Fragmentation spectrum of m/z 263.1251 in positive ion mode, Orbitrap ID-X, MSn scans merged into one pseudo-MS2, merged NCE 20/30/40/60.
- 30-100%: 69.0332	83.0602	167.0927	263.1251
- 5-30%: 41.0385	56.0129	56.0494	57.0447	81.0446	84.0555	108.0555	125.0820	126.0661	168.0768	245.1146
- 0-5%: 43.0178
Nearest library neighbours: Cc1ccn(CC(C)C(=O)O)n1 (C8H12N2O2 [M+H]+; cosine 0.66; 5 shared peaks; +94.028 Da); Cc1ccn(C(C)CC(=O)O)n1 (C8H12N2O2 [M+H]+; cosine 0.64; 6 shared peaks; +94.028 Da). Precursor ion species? [M+H]+. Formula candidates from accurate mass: C11H14N6O2 (0.0 ppm), C11H22N2OS2 (+1.8 ppm), C6H14F4N6O (+5.0 ppm); 8 CHNOPSFCl formulas within 5 ppm. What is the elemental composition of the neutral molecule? C11H14N6O2. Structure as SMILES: Cc1nc(Cn2nnc(NC(=O)C3CC3)c2C)no1.
